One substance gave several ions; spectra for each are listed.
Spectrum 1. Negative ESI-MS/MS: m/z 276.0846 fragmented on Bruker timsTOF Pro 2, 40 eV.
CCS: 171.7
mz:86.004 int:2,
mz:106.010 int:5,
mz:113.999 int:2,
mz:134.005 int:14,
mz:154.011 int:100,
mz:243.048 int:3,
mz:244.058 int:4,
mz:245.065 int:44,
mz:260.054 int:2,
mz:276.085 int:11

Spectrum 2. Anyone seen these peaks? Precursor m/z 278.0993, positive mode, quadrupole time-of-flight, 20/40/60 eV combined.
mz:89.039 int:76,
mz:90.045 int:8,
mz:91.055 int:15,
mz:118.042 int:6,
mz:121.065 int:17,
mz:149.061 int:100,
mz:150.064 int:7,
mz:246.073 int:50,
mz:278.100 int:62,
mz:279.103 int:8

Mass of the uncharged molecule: 277.0919 from 276.0846 as [M-H]-, 277.0920 from 278.0993 as [M+H]+.
Identify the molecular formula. C15H13F2NO2. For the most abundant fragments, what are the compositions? from the [M+H]+ precursor, 246.073 C14H10F2NO+; 149.061 C9H9O2+; 121.065 C8H9O+. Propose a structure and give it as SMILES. COCc1cccc(C(=O)Nc2ccc(F)c(F)c2)c1.
